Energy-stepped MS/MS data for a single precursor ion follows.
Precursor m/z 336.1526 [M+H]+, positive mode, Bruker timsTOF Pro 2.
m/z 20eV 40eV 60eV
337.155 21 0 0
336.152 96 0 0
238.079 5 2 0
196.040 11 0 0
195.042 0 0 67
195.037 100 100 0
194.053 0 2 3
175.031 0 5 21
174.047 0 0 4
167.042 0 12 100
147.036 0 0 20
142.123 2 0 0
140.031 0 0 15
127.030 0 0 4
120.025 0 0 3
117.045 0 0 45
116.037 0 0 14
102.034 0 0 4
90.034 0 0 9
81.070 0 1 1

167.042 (C8H5F2N2+) becomes the base peak at high energy, while 195.037 (C9H5F2N2O+) holds that role at low energy.
Which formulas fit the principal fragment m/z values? 195.037 C9H5F2N2O+, 167.042 C8H5F2N2+, 147.036 C8H4FN2+, 117.045 C7H5N2+, 116.037 C7H4N2+
Which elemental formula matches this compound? C17H19F2N3O2
Annotation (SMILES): O=C(c1ccc2[nH]c(C(F)F)nc2c1)N1CCOCC1C1CCC1
